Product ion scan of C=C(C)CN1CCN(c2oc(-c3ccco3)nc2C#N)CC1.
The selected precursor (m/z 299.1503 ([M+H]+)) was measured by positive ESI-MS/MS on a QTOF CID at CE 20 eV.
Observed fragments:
149.083 20 C7H9N4+
185.072 8 C11H9N2O+
215.094 2 C11H11N4O+
216.077 2 C11H10N3O2+
243.089 19 C12H11N4O2+
244.096 39 C12H12N4O2+
299.151 100 C16H19N4O2+
